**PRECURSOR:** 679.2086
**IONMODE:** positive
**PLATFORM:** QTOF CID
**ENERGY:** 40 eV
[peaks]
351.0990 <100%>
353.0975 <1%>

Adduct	[2M+Na]+
Neutral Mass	328.1091
Formula	C17H17ClN4O
